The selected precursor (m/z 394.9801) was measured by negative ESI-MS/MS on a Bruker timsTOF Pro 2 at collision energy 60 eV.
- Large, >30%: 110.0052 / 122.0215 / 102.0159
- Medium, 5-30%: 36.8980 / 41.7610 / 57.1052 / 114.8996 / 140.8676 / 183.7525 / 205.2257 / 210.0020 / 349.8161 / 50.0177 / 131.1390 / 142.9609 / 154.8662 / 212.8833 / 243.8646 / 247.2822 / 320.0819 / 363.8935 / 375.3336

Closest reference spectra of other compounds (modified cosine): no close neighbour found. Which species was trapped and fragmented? [M-H]-. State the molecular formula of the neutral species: C12H12BrF3N4OS. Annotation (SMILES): Cn1ncc(C(F)(F)F)c1CNC(=O)NCc1ccc(Br)s1.
